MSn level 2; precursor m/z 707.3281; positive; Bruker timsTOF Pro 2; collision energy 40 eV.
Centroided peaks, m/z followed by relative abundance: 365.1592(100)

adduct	[2M+Na]+
formula	C18H22N4O3
fragments	365.1592 C18H22N4NaO3+
rdbe	10
